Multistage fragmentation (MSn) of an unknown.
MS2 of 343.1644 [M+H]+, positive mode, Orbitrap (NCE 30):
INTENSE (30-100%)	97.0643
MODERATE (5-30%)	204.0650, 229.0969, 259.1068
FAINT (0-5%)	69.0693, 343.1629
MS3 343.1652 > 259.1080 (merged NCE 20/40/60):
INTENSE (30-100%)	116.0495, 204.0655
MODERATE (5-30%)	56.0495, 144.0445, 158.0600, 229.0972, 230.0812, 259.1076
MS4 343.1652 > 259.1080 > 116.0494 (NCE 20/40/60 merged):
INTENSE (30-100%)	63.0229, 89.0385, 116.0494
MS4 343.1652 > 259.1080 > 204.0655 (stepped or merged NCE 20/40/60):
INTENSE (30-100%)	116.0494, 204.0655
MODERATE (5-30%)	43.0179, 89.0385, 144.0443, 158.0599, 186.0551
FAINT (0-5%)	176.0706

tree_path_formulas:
C19H23N2O4+ -(C5H8O)-> C14H15N2O3+ -(C6H9NO3)-> C8H6N+
C19H23N2O4+ -(C5H8O)-> C14H15N2O3+ -(C3H5N)-> C11H10NO3+
Formula: C19H22N2O4
Smiles: Cc1oc(-c2ccccc2)nc1C(=O)N1CCOC2(CCCOC2)C1
